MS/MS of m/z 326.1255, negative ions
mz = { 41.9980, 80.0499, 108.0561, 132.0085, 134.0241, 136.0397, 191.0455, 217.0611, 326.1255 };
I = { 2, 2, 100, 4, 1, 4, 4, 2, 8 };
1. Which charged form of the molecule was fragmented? [M-H]-
2. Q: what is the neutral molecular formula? C16H17N5O3
3. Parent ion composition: C16H16N5O3-
4. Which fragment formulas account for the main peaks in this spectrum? 191.0455 C9H7N2O3-; 132.0085 C7H2NO2-; 108.0561 C5H6N3-
5. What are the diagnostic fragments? 41.9980 = cyanate
6. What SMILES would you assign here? O=C(Nc1ccc2c(c1)OCO2)N1CC(n2cc(C3CC3)nn2)C1
7. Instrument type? Orbitrap ID-X
8. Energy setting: NCE 30%
